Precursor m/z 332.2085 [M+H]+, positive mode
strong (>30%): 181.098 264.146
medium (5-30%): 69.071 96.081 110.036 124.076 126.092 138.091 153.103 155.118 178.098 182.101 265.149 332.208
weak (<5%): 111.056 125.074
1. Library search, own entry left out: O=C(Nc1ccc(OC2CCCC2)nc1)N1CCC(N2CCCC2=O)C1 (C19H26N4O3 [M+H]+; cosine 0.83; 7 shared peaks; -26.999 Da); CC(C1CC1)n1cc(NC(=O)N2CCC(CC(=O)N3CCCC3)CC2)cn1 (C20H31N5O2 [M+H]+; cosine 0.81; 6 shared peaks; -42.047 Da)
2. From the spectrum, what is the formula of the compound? C17H25N5O2
3. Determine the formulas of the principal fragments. 264.146 C12H18N5O2+, 181.098 C9H13N2O2+, 155.118 C8H15N2O+
4. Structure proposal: CC(C1CC1)n1cc(NC(=O)N2CCCC3C(=O)N(C)CC32)cn1
5. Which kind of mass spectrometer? Bruker timsTOF Pro 2
6. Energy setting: 20/40/60 eV combined
7. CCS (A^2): 191.9
